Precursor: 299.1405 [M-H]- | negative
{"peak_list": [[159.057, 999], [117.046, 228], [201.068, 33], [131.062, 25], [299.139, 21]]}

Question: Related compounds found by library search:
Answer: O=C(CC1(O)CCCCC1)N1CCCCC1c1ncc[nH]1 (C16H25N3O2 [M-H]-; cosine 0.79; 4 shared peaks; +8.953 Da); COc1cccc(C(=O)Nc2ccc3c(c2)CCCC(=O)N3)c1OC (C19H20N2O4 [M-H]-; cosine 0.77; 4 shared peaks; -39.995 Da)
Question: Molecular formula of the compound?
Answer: C17H20N2O3
Question: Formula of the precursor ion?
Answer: C17H19N2O3-
Question: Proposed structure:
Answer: O=C(CC1(O)CCCCC1)Nc1cccc(-c2ncco2)c1
Question: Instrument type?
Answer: Bruker timsTOF Pro 2
Question: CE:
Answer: 20/40/60 eV combined
Question: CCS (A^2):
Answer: 177.4
